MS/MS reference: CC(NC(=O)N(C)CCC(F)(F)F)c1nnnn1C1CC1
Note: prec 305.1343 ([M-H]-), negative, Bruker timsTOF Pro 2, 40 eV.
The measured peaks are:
strong (>30%): 81.046
medium (5-30%): 99.057 135.055
weak (<5%): 109.025 120.033 150.066
